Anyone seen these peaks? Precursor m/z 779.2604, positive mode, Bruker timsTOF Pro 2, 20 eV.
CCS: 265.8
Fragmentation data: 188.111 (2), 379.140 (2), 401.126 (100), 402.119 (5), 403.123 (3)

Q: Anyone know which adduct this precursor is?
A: [2M+Na]+
Q: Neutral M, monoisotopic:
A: 378.1362
Q: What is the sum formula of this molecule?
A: C17H22N4O4S
Q: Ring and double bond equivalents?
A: 9
Q: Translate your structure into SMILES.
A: CNS(=O)(=O)c1ccc(NC(=O)NC(CCCO)c2ccccc2)nc1
